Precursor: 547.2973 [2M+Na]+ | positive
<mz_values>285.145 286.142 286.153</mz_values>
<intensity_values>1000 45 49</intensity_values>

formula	C12H18N6O
precursor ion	C24H36N12NaO2+
fragments	285.145 C12H18N6NaO+
instrument	Bruker timsTOF Pro 2
collision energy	40 eV
ccs	244.8
